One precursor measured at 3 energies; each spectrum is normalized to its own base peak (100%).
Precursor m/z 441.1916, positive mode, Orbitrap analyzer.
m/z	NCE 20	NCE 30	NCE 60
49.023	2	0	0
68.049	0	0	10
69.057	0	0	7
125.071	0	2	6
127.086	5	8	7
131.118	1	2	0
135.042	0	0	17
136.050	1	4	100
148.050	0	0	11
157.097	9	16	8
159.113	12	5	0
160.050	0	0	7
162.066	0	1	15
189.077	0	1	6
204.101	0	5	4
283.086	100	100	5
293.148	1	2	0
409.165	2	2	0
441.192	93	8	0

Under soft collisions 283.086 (C11H15N4O3S+) leads; under hard collisions 136.050 (C6H6N3O+) leads.
Question: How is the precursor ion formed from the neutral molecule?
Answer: [M+H]+
Question: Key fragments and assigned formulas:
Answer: 283.086 C11H15N4O3S+, 162.066 C8H8N3O+, 159.113 C7H15N2O2+, 157.097 C7H13N2O2+, 148.050 C7H6N3O+, 136.050 C6H6N3O+, 68.049 C4H6N+
Question: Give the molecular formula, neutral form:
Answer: C18H28N6O5S
Question: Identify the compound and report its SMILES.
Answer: COCCN1CCN(C(=O)Nc2ccc(N3CCN(S(C)(=O)=O)CC3)nc2)CC1=O
